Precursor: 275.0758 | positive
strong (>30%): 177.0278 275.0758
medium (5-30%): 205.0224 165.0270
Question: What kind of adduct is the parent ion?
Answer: [M+H]+
Question: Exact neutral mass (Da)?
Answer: 274.0678
Question: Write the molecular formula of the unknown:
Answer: C10H9F3N4O2
Question: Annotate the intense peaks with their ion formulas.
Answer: 177.0278 C6H4F3N2O+; 165.0270 C5H4F3N2O+
Question: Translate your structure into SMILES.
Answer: C(F)(F)(F)c1ccc(=O)n(Cc2nc(CC)no2)n1
Question: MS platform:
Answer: Bruker timsTOF Pro 2
Question: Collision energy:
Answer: 20 eV
Question: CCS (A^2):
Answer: 154.5
